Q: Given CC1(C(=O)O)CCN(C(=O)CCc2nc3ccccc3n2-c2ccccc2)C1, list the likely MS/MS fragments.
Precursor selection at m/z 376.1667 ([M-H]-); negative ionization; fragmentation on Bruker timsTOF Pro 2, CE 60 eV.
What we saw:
* 117.034,7
* 117.045,14
* 128.071,21
* 130.053,100
* 143.061,7
* 145.077,9
* 171.058,3
* 191.061,7
* 193.077,7
* 206.085,2
* 217.077,10
* 219.093,61
* 221.109,10
CCS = 203.7
